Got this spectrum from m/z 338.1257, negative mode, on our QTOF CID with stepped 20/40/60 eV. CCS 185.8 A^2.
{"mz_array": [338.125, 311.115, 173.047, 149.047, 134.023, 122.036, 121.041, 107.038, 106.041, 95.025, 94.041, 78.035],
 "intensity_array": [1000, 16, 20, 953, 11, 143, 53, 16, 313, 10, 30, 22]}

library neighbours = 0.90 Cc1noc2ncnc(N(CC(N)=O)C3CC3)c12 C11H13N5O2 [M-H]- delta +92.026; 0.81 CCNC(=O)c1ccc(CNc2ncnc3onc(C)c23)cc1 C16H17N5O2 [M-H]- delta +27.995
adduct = [M-H]-
neutral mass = 339.1331
formula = C17H17N5O3
fragments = 149.047 C6H5N4O-, 122.036 C5H4N3O-, 106.041 C5H4N3-, 94.041 C4H4N3-
groups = lactam, methoxy, benzene ring, pyrimidine
smiles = COc1ccc(N2CC(Nc3ncnc4onc(C)c34)CC2=O)cc1
